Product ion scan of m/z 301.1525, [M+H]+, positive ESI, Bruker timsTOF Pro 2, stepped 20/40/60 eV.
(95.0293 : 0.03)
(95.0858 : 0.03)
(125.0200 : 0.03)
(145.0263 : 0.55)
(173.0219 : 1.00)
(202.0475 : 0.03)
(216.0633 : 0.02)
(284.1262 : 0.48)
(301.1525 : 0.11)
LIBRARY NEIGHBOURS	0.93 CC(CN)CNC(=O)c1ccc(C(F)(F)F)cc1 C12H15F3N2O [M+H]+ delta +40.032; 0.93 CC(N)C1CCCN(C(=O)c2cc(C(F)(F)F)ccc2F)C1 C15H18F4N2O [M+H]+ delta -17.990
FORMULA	C15H19F3N2O
FRAGMENTS	284.1262 C15H17F3NO+, 202.0475 C9H7F3NO+, 173.0219 C8H4F3O+, 145.0263 C7H4F3+, 125.0200 C7H3F2+, 95.0858 C7H11+
SMILES	CC(N)C1CCN(C(=O)c2ccc(F)c(C(F)F)c2)CC1
NAME	1-{1-[3-(difluoromethyl)-4-fluorobenzoyl]piperidin-4-yl}ethan-1-amine
